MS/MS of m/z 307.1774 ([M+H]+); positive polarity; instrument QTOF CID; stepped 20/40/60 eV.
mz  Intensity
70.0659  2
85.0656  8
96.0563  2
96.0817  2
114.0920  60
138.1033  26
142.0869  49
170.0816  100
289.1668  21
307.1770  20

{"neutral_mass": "306.1692", "formula": "C15H22N4O3", "groups": "amide; lactam; alcohol; pyrazole", "smiles": "O=C(CN1CCCCC(O)C1=O)Nc1cc2n(n1)CCCC2", "name": "2-(3-hydroxy-2-oxoazepan-1-yl)-N-{4H,5H,6H,7H-pyrazolo[1,5-a]pyridin-2-yl}acetamide"}
